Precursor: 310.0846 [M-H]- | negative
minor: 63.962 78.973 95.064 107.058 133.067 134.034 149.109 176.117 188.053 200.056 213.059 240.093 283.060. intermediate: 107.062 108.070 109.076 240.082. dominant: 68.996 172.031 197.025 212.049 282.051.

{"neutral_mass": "311.0915", "formula": "C11H16F3N3O2S", "name": "1,3,5-trimethyl-N-[1-(trifluoromethyl)cyclobutyl]-1H-pyrazole-4-sulfonamide", "smiles": "Cc1nn(C)c(C)c1S(=O)(=O)NC1(C(F)(F)F)CCC1", "instrument": "Bruker timsTOF Pro 2", "collision_energy": "40 eV", "ccs": "160.8"}
